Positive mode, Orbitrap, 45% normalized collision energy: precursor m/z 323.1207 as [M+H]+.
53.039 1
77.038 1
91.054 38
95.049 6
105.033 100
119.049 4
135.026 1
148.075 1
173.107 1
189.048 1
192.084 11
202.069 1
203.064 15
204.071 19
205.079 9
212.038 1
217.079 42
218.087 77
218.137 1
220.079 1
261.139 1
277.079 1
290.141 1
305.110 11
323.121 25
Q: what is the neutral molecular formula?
C19H18N2OS
Which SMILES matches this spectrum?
Cc1nc(SCC(=O)c2ccccc2)c(C#N)c2c1CCCC2
